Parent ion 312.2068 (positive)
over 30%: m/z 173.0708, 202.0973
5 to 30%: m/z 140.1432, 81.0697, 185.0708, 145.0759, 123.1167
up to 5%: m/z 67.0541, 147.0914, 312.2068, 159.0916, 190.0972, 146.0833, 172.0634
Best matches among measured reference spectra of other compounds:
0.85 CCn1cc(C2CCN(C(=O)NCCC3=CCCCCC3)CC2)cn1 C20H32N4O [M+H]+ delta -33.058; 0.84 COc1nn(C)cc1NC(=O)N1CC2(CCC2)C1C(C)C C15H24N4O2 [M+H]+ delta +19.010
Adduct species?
[M+H]+
Molecular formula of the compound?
C19H25N3O
Major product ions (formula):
202.0973 C11H12N3O+; 185.0708 C11H9N2O+; 173.0708 C10H9N2O+; 145.0759 C9H9N2+; 140.1432 C9H18N+; 123.1167 C9H15+; 81.0697 C6H9+; 67.0541 C5H7+
Which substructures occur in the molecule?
urea, benzene ring, indole
What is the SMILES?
Cn1ccc2ccc(NC(=O)N3CC4CCCCCCC43)cc21
Which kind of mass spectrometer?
Orbitrap ID-X
Collision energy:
NCE 30%
